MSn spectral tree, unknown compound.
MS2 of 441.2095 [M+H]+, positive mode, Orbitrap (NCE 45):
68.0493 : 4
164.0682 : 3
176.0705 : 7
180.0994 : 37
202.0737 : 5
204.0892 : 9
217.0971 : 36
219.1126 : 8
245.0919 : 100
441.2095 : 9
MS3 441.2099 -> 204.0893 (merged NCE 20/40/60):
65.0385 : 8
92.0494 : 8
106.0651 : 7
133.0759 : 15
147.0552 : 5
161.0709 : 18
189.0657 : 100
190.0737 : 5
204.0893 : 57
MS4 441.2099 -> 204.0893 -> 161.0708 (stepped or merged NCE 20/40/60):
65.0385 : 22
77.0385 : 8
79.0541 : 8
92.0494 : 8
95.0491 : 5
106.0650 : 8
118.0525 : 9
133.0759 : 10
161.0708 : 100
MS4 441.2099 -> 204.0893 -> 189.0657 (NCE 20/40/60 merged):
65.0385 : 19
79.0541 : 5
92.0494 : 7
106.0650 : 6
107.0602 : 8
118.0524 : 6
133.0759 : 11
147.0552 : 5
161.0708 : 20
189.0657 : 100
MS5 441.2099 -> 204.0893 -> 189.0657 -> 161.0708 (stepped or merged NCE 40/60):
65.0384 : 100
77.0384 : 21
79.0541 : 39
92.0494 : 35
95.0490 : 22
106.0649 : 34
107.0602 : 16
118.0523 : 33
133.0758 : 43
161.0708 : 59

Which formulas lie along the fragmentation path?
C21H28F3N4O3+ -(C10H16F3N2O)-> C11H12N2O2+ -(C2H3O)-> C9H9N2O+
C21H28F3N4O3+ -(C10H16F3N2O)-> C11H12N2O2+ -(CH3)-> C10H9N2O2+ -(CO)-> C9H9N2O+
Q: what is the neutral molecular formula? C21H27F3N4O3. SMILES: C1CC(CNC(=O)c2cc(-c3cc(OC)ccc3OC)nn2C)CCN1CC(F)(F)F.
